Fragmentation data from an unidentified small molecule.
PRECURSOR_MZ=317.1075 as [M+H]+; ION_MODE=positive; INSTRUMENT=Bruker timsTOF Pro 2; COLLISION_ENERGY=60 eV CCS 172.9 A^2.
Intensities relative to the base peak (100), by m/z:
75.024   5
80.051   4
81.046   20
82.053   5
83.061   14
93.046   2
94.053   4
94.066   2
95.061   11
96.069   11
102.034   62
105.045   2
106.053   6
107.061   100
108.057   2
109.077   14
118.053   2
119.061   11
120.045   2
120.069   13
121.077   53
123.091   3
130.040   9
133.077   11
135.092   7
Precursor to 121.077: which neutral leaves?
C8H8N2O2S
From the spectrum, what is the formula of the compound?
C15H16N4O2S
What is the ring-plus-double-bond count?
10
Report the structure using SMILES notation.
Cn1ccnc1C1CCCN1S(=O)(=O)c1cccc(C#N)c1
